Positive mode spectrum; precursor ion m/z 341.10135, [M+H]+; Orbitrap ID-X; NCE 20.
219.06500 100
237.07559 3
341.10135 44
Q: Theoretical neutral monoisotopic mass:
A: 340.0947
Q: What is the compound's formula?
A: C19H16O6
Q: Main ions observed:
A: 219.06500 C12H11O4+
Q: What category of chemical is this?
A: Phenylpropanoids and polyketides > Homoisoflavonoids
Q: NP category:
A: Polyketides > Chromanes > Chromones
Q: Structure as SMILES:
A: Cc1c(O)c(C)c2occ(Cc3ccc4c(c3)OCO4)c(=O)c2c1O
Q: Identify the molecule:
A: Methylophiopogonone A
